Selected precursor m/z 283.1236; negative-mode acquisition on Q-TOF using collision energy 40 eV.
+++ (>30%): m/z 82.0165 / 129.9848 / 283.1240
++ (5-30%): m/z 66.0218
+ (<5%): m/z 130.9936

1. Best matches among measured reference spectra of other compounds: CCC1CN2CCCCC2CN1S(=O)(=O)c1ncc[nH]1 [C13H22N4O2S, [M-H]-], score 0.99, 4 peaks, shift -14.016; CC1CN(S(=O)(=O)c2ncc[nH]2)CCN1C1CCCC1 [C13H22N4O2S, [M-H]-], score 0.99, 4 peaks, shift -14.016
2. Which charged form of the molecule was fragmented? [M-H]-
3. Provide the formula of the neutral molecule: C12H20N4O2S
4. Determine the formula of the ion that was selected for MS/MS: C12H19N4O2S-
5. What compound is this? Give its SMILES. CCC1CN2CCCC2CN1S(=O)(=O)c1ncc[nH]1
